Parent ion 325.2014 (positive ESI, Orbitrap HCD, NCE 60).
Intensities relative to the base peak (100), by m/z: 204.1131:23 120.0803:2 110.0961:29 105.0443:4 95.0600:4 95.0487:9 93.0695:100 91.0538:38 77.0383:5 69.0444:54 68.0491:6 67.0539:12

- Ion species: [M+H]+
- What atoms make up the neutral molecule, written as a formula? C19H24N4O
- What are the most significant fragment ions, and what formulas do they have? 93.0695 C7H9+, 91.0538 C7H7+, 69.0444 C3H5N2+
- Translate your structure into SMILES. Cc1ccc(NC(=O)N2C3CCC2CC(n2cccn2)C3)cc1C
